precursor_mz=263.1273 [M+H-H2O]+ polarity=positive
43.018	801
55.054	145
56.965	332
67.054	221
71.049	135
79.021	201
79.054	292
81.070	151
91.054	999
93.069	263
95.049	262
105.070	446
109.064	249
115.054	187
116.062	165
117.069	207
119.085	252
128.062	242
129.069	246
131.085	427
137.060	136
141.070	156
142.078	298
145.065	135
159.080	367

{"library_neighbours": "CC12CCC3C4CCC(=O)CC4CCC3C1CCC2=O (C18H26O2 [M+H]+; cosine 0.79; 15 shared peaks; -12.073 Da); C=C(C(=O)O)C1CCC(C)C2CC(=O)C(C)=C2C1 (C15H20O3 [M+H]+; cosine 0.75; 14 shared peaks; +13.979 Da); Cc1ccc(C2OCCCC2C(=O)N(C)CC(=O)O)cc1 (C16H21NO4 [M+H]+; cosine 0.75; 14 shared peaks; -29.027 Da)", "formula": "C15H20O5", "fragments": "159.080 C11H11O+, 142.078 C11H10+, 131.085 C10H11+, 105.070 C8H9+, 43.018 C2H3O+", "class": "Prenol lipids", "np_class": "Terpenoids; Sesquiterpenoids; Arteminisin", "groups": "lactone", "name": "Artemisitene", "smiles": "C=C1C(=O)OC2OC3(C)CCC4C(C)CCC1C24OO3", "instrument": "Orbitrap ID-X", "collision_energy": "NCE 60%"}
